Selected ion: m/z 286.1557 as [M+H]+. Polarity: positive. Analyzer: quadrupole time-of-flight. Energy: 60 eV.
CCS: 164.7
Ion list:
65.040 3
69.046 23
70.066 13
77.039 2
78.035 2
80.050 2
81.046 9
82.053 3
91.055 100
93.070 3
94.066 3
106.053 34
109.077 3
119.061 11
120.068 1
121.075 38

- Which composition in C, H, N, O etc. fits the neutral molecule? C16H19N3O2
- Structure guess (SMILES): COc1ccccc1CC(=O)N1CCCC1c1ncc[nH]1
